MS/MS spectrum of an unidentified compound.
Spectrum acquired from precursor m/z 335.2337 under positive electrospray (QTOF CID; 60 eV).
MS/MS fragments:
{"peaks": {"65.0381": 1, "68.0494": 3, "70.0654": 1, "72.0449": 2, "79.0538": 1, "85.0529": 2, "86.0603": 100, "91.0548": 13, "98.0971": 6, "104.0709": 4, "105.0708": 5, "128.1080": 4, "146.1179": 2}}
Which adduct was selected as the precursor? [M+H]+. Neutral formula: C19H30N2O3. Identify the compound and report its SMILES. CC(O)CC1COCCN1C(=O)NCC(C)(C)Cc1ccccc1.
